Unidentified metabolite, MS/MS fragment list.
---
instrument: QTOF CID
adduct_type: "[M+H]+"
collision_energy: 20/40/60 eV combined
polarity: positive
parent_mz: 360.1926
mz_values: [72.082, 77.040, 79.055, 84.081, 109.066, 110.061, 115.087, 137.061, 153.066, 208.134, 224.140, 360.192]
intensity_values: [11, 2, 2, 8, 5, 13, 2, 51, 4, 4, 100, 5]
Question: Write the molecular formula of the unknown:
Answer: C19H25N3O4
Question: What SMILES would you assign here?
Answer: COc1ccc2c(c1)OC(C)(C)CN(C(=O)NCCc1cc(C)no1)C2
